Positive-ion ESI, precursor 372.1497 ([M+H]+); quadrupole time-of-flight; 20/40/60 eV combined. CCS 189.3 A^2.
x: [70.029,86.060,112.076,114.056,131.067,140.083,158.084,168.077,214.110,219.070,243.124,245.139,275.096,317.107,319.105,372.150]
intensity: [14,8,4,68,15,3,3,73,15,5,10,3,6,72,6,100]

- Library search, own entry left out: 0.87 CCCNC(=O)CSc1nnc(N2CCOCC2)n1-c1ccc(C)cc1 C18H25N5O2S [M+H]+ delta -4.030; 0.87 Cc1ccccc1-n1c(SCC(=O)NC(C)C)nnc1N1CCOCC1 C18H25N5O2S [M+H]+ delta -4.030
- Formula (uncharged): C18H21N5O2S
- Which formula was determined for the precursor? C18H22N5O2S+
- What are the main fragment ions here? 317.107 C15H17N4O2S+, 243.124 C13H15N4O+, 70.029 C3H4NO+
- Candidate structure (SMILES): C#CCNC(=O)CSc1nnc(N2CCOCC2)n1-c1ccccc1C
